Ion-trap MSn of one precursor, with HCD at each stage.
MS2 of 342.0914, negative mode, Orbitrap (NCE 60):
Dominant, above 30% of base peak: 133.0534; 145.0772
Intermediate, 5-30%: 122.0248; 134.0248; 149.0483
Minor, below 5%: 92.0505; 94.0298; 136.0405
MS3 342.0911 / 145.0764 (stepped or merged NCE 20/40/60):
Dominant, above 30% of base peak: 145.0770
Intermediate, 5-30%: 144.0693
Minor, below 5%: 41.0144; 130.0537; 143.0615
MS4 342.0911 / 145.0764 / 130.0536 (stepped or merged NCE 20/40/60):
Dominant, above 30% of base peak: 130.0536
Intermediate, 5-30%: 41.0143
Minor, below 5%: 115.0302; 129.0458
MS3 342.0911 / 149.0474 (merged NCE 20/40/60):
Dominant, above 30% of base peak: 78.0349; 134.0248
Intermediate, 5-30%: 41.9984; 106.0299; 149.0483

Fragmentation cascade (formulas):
C17H16N3O3S-, minus C8H7NO3S gives C9H9N2-, minus CH3 gives C8H6N2-
Give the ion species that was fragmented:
[M-H]-
Best-fit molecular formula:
C17H17N3O3S
Any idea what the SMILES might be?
CC(=O)Nc1ccc(S(=O)(=O)n2cnc3cc(C)c(C)cc32)cc1
